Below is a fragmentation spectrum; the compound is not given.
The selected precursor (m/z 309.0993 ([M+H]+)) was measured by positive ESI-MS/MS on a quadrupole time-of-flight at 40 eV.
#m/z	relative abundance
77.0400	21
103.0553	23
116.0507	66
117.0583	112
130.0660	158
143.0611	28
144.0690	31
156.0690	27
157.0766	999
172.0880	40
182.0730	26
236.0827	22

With [M+H]+ as the ion type, we get M = 309.0993 - 1.0073 = 308.0920.
Elemental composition C16H12N4O3 (+3.5 ppm, RDBE 13), picked from 55 formulas within 10 ppm.
My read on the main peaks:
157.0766 C10H9N2+, loss of C6H4N2O3
144.0690 C9H8N2+, loss of C7H5N2O3
In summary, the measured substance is O=c1oc(-c2ccco2)nn1Cc1ccn(-c2ccccc2)n1, of composition C16H12N4O3.
